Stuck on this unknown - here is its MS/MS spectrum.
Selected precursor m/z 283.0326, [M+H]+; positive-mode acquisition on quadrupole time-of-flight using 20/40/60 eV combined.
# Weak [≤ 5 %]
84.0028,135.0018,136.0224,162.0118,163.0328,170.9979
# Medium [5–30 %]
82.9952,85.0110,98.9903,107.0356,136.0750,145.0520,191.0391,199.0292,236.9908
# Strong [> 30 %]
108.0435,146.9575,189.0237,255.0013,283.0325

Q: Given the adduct [M+H]+, what is the neutral mass? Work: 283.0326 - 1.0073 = 282.0253 Da.
Candidates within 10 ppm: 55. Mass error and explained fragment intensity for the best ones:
C7H11FN4O3S2 -1.2 ppm, 99%
C10H10N4O2S2 +2.9 ppm, 100%
C7H9ClF2N6S -4.5 ppm, 99%
C8H12FN2O4PS +4.9 ppm, 100%
C7H8F2N4O4S +6.7 ppm, 99%
Result: C10H10N4O2S2 (+2.9 ppm, RDBE 8). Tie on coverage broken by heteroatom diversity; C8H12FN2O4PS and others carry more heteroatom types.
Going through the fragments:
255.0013 C8H7N4O2S2+, loss of ethylene (C2H4)
199.0292 C6H7N4O2S+, loss of C4H4S
146.9575 C4H3O2S2+, loss of C6H8N4
107.0356 C4H3N4+, loss of C6H8O2S2
82.9952 C4H3S+, loss of C6H8N4O2S
Which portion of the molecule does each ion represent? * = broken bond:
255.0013 *n1ncc(C#N)c1NS(=O)(=O)c1cccs1
199.0292 *S(=O)(=O)Nc1c(C#N)cnn1CC
146.9575 *S(=O)(=O)c1cccs1
107.0356 *Nc1c(C#N)cnn1*
The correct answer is N-(4-cyano-1-ethyl-1H-pyrazol-5-yl)thiophene-2-sulfonamide, C10H10N4O2S2, SMILES CCn1ncc(C#N)c1NS(=O)(=O)c1cccs1.
